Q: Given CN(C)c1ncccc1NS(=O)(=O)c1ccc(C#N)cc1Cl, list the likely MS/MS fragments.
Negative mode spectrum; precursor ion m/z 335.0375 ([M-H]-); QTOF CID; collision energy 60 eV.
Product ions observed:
**tall, above 30% of base peak** 121.064 / 190.042 / 192.056 / 219.068
**medium, 5-30%** 115.030 / 116.013 / 118.041 [C6H4N3-] / 240.021
Ion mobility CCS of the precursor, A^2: 169.7
